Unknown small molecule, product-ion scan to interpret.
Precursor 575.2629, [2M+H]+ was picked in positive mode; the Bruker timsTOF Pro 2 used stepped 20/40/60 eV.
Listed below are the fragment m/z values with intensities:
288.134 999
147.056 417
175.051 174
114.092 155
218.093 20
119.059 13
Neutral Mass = 287.1270
Precursor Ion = C30H35N6O6+
Formula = C15H17N3O3
Smiles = O=C(Cn1c(=O)[nH]c2ccccc21)N1CCOCC12CC2
